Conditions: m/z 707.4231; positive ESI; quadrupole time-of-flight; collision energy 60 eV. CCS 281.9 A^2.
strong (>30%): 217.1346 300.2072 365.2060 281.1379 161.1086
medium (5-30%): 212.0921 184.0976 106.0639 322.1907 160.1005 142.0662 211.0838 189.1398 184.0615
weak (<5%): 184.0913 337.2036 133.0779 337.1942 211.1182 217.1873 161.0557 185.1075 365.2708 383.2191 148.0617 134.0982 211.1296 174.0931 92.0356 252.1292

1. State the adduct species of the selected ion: [2M+Na]+
2. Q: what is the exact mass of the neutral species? 342.2168
3. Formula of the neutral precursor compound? C18H26N6O
4. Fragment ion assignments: 365.2060 C18H26N6NaO+, 217.1346 C13H17N2O+, 211.0838 C11H12N2NaO+, 189.1398 C12H17N2+, 184.0976 C10H13N2Na+, 161.1086 C10H13N2+, 142.0662 C10H8N+, 106.0639 C5H9NNa+
5. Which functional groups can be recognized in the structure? amide, aniline nitrogen, benzene ring, piperazine
6. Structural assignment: CC(C(=O)N1CCN(c2ccccc2)CC1)n1nnnc1C(C)(C)C
